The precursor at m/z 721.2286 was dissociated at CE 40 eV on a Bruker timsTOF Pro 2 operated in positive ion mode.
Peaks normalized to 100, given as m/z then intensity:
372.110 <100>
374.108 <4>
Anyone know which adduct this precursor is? [2M+Na]+
Determine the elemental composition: C17H20ClN3O3
